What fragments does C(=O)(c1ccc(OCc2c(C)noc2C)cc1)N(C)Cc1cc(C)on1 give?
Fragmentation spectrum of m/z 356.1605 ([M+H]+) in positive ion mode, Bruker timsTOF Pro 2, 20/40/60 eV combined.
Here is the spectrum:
68.0497 5
93.0340 9
110.0607 11
121.0292 100
230.0819 7
